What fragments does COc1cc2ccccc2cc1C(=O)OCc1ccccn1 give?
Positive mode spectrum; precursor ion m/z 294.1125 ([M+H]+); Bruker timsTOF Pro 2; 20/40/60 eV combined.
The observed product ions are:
30-100%: m/z 127.055,185.060
5-30%: m/z 114.047,129.070,142.042,170.037
0-5%: m/z 77.039,155.052
CCS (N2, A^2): 167.3
